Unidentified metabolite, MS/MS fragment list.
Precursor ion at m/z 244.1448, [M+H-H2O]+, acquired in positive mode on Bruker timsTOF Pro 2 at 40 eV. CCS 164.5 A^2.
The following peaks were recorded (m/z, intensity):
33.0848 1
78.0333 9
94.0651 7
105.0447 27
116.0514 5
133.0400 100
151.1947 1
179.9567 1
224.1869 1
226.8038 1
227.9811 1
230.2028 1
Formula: C14H19N3O2
Smiles: Cn1cc(C#N)cc1C(=O)N1CCCC1C(C)(C)O
